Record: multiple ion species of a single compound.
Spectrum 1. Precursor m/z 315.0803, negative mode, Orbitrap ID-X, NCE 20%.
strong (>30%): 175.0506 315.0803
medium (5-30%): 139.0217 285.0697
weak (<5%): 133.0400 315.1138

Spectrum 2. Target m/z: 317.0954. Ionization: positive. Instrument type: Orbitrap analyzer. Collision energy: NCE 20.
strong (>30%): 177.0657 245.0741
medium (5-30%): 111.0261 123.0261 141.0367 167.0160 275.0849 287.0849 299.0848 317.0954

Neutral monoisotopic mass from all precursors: 316.0876 from 315.0803 as [M-H]-, 316.0881 from 317.0954 as [M+H]+.
formula: C16H16N2O3S
fragments: from the [M-H]- precursor, 285.0697 C15H13N2O2S-, 175.0506 C9H7N2O2-, 139.0217 C7H7OS-
smiles: C1Cc2sc(C(=O)Nc3cccc(NC(C)=O)c3)cc2CO1
